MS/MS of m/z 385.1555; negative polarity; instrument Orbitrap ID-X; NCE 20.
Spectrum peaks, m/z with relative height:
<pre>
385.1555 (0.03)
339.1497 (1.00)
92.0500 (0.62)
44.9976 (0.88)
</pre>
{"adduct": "[M+HCOO]-", "formula": "C15H24N4O3S", "fragments": "339.1497 C15H23N4O3S-, 92.0500 C6H6N-", "smiles": "CN(C)S(=O)(=O)N1CCC(CNC(=O)Nc2ccccc2)CC1"}
